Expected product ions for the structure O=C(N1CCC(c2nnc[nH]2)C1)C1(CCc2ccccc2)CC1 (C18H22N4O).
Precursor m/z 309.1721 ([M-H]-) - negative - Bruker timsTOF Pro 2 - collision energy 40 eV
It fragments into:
94.042   26 [C4H4N3-]; 107.049   2 [C7H7O-]; 108.057   84 [C5H6N3-]; 120.056   6 [C6H6N3-];
135.067   45 [C6H7N4-]; 137.083   100 [C6H9N4-]; 203.093   4 [C10H11N4O-]; 205.109   16 [C10H13N4O-];
214.123   3 [C14H16NO-]; 309.173   77 [C18H21N4O-]
CCS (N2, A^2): 176.9
